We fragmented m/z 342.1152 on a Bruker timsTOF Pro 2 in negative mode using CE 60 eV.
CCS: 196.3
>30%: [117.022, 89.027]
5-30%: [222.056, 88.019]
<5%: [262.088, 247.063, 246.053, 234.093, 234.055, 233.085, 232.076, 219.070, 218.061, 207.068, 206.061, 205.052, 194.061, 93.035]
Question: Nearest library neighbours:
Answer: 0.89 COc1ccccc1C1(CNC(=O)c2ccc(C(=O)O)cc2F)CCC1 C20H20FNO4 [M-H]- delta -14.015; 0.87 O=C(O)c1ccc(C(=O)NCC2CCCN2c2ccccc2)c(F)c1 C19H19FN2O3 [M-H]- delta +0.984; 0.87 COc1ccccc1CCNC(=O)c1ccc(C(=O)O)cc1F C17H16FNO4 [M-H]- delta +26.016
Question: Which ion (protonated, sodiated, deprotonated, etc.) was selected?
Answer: [M-H]-
Question: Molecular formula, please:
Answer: C19H18FNO4
Question: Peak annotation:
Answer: 117.022 C7H3NO-
Question: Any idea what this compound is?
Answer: 4-{[cyclopropyl(4-methoxyphenyl)methyl]carbamoyl}-3-fluorobenzoic acid
Question: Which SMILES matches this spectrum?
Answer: COc1ccc(C(NC(=O)c2ccc(C(=O)O)cc2F)C2CC2)cc1
